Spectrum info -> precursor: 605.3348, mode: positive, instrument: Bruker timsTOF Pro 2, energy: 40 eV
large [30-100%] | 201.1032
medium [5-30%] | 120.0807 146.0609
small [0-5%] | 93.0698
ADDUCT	[2M+H]+
FORMULA	C17H22N2O3
FRAGMENTS	201.1032 C12H13N2O+, 146.0609 C9H8NO+, 120.0807 C8H10N+
RDBE	8
SMILES	C(NC(=O)NCC#C)c1ccc(COC2CCOCC2)cc1
